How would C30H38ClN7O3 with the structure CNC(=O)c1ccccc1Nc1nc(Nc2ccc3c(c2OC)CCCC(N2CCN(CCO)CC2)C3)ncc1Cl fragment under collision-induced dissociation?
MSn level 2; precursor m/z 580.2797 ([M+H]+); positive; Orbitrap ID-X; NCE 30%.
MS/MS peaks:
353.1394;0.06 | 419.1271;1.00 | 450.1693;0.73
